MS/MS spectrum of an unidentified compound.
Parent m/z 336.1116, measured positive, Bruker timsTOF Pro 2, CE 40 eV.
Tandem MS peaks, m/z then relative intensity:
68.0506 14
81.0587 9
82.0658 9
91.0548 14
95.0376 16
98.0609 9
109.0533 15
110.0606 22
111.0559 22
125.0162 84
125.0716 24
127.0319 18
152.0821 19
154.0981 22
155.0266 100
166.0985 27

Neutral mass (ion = [M+H]+): 336.1116 - 1.0073 = 335.1043 Da.
formula_candidates=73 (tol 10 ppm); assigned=C16H18ClN3O3; error=+2.0 ppm; rdbe=9
Main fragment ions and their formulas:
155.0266 C8H8ClO+, loss of C8H11N3O2
125.0716 C6H9N2O+, loss of C10H10ClNO2
125.0162 C7H6Cl+, loss of C9H13N3O3; chlorobenzyl
111.0559 C5H7N2O+, loss of C11H12ClNO2
110.0606 C6H8NO+, loss of C10H11ClN2O2
Structural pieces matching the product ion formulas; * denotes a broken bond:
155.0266 *COc1ccc(Cl)cc1C
125.0162 *c1ccc(Cl)cc1C
110.0606 *CC(=O)N1CCC(*)C1
The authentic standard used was 2-(4-chloro-2-methylphenoxy)-1-[3-(3-methyl-1,2,4-oxadiazol-5-yl)pyrrolidin-1-yl]ethan-1-one, C16H18ClN3O3, SMILES Cc1noc(C2CCN(C(=O)COc3ccc(Cl)cc3C)C2)n1.
